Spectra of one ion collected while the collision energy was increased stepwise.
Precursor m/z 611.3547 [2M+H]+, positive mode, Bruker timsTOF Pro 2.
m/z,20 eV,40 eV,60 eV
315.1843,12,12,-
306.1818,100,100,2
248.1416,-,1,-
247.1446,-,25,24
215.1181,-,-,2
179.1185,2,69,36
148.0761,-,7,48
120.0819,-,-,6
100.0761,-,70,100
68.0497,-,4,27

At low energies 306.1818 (C16H24N3O3+) dominates the spectrum; 100.0761 (C5H10NO+) does so at high energies.
{"fragments": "306.1818 C16H24N3O3+; 247.1446 C14H19N2O2+; 179.1185 C10H15N2O+; 148.0761 C9H10NO+; 100.0761 C5H10NO+; 68.0497 C4H6N+", "formula": "C16H23N3O3", "name": "(2S,4S)-4-methoxy-N-methyl-N-{[4-(methylcarbamoyl)phenyl]methyl}pyrrolidine-2-carboxamide", "smiles": "CNC(=O)c1ccc(CN(C)C(=O)C2CC(OC)CN2)cc1"}
